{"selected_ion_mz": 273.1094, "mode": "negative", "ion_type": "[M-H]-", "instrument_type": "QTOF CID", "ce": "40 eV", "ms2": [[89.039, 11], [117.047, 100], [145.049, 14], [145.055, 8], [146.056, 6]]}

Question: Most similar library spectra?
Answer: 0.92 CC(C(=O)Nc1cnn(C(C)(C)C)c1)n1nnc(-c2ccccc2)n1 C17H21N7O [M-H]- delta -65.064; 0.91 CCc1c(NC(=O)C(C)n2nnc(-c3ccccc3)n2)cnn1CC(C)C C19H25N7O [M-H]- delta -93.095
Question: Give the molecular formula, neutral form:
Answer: C12H14N6O2
Question: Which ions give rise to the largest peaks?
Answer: 145.055 C7H5N4-
Question: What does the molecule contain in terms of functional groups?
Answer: amide; imide; urea; benzene ring
Question: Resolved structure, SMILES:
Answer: c1cccc(-c2nnn(CCC(=O)NC(=O)NC)n2)c1
